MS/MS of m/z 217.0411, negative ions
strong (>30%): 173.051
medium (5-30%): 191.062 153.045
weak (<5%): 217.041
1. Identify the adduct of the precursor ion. [M-H]-
2. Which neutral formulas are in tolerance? C8H11ClF4 (-0.8 ppm), C14H6N2O (+1.7 ppm), C11H7FN2O2 (-3.6 ppm), C6H10N4O3S (+4.7 ppm); 5 CHNOPSFCl formulas within 5 ppm
3. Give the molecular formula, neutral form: C11H7FN2O2
4. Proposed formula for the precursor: C11H6FN2O2-
5. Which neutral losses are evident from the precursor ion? CO2 (carbon dioxide) to 173.051
6. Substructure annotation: carboxylic acid, benzene ring, pyrimidine, aryl fluoride
7. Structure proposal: c1ncncc1-c1ccc(C(=O)O)c(F)c1
8. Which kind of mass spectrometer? Orbitrap ID-X
9. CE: NCE 20
